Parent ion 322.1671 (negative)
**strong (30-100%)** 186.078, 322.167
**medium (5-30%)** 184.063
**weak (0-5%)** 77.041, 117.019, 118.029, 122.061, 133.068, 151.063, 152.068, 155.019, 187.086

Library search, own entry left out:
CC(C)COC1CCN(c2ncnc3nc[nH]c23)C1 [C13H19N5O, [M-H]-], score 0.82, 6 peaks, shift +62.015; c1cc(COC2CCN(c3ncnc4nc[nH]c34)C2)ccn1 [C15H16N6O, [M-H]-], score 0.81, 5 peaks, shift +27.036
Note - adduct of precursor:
[M-H]-
Formulas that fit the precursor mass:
C14H26FNO6 (-0.1 ppm), C10H22F5N5O (-0.2 ppm), C18H21N5O (-0.7 ppm); 21 CHNOPSFCl formulas within 10 ppm
Formula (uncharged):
C18H21N5O
Q: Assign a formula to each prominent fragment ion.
186.078 C9H8N5-, 184.063 C9H6N5-, 117.019 C5HN4-
What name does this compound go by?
6-[3-(3-phenylpropoxy)pyrrolidin-1-yl]-7H-purine
Can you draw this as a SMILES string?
c1ccc(CCCOC2CCN(c3ncnc4nc[nH]c34)C2)cc1
Which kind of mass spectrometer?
Bruker timsTOF Pro 2
Which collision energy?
stepped 20/40/60 eV
CCS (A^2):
179.1
